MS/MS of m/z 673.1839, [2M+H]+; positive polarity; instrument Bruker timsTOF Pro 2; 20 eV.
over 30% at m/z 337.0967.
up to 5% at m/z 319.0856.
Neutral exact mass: 336.0892. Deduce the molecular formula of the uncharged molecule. C14H16N4O4S. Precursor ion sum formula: C28H33N8O8S2+. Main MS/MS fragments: 337.0967 C14H17N4O4S+.
